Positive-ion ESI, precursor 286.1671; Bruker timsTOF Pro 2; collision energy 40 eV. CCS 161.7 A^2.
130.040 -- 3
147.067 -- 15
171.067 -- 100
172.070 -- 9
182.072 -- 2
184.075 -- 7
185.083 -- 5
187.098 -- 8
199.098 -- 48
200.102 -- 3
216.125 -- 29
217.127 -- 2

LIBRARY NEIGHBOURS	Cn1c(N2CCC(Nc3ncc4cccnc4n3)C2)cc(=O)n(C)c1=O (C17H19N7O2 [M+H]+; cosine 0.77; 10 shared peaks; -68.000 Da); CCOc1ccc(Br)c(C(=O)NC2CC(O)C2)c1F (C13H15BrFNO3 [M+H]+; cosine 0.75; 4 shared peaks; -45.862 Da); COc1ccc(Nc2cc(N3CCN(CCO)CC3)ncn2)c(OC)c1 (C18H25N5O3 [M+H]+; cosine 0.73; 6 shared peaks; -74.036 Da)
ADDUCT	[M+H]+
FORMULA	C15H19N5O
GROUPS	amide; pyridine; pyrrolidine
SMILES	c1cnc2ccc(NC3CCN(C(=O)C(C)C)C3)nc2n1
